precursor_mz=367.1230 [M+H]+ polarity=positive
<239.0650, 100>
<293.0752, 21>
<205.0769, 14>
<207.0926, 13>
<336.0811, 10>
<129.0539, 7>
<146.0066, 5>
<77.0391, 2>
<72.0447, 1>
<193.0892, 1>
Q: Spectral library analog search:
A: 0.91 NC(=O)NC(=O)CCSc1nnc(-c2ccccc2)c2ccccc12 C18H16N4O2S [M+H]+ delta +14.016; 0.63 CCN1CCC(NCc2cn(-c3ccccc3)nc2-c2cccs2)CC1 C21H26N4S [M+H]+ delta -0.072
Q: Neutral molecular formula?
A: C19H18N4O2S
Q: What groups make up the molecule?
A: amide; imide; urea; thioether; benzene ring
Q: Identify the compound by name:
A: 3-methyl-1-{3-[(4-phenylphthalazin-1-yl)sulfanyl]propanoyl}urea
Q: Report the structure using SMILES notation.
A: c1cccc2c(SCCC(=O)NC(=O)NC)nnc(-c3ccccc3)c12
Q: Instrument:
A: Bruker timsTOF Pro 2
Q: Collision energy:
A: stepped 20/40/60 eV
Q: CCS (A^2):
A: 186.9
